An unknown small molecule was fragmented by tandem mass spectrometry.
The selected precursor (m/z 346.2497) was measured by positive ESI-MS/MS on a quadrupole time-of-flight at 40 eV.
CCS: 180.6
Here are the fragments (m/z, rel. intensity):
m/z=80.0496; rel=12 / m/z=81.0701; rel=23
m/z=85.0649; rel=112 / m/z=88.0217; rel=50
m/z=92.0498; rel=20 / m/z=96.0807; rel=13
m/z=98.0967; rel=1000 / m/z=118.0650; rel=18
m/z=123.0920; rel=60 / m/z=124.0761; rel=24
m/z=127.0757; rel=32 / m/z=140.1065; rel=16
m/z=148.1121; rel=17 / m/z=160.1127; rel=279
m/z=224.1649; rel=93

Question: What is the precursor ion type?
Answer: [M+H]+
Question: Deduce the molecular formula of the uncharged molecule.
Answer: C20H31N3O2
Question: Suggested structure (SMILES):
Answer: CN(Cc1ccccn1)C1CCCN(C(=O)CC2CCCCO2)CC1
